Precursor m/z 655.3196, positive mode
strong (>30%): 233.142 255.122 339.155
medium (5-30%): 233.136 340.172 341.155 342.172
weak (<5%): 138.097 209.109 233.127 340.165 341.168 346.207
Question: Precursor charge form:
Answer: [2M+Na]+
Question: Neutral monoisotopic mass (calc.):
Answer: 316.1648
Question: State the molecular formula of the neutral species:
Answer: C15H20N6O2
Question: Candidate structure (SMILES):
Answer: Cc1noc(C(C)N2CCC(C(=O)Nc3ncccn3)CC2)n1
Question: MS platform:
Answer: Bruker timsTOF Pro 2
Question: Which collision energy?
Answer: stepped 20/40/60 eV
Question: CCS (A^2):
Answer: 250.1
